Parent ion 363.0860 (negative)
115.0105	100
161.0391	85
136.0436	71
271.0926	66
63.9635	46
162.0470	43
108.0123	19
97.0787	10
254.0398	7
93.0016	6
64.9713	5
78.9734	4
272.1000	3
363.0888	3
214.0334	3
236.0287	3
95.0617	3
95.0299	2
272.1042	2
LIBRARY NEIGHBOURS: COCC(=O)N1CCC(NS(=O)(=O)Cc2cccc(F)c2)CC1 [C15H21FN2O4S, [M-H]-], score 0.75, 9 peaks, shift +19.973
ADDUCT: [M-H]-
NEUTRAL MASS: 364.0927
CANDIDATE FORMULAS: C14H21FN2O4S2 (+1.6 ppm), C10H17F4N4O4P (+2.5 ppm), C14H13F5N4O2 (-7.1 ppm), C11H21N6O2PS2 (+7.6 ppm); 135 CHNOPSFCl formulas within 10 ppm
FORMULA: C14H21FN2O4S2
FRAGMENTS: 271.0926 C12H16FN2O2S-; 162.0470 C5H10N2O2S-; 161.0391 C5H9N2O2S-; 136.0436 C4H10NO2S-; 63.9635 O2S-
SMILES: CCS(=O)(=O)N1CCC(NS(=O)(=O)Cc2ccc(F)cc2)CC1
NAME: N-[1-(ethanesulfonyl)piperidin-4-yl]-1-(4-fluorophenyl)methanesulfonamide
INSTRUMENT: Bruker timsTOF Pro 2
COLLISION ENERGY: 40 eV
CCS: 180.8
